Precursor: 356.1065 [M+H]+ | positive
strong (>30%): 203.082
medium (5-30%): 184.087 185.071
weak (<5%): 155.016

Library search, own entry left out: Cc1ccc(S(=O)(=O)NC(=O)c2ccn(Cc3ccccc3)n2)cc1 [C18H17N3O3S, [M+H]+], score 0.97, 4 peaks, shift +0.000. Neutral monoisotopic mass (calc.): 355.0991. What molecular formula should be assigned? C18H17N3O3S. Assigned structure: c1(-n2nc(C(=O)NS(=O)(=O)c3ccc(C)cc3)cc2C)ccccc1. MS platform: Orbitrap ID-X. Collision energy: NCE 20%.
